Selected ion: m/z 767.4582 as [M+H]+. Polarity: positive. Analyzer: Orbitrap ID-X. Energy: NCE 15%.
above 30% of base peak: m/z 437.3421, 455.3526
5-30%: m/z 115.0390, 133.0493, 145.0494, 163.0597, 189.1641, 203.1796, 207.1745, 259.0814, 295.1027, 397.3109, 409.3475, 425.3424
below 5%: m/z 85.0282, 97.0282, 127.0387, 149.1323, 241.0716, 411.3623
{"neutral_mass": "766.4503", "precursor_ion": "C41H67O13+", "fragments": "455.3526 C30H47O3+; 437.3421 C30H45O2+; 409.3475 C29H45O+", "formula": "C41H66O13", "class": "Triterpenoids", "np_class": "Terpenoids / Triterpenoids", "groups": "carboxylic acid, alcohol, glycoside", "smiles": "C1(C)(C)CCC2(C(=O)O)CCC3(C)C(=CCC4C5(C)CCC(OC6OCC(O)C(O)C6OC6OC(CO)C(O)C(O)C6O)C(C)(CO)C5CCC43C)C2C1", "name": "Cauloside C"}
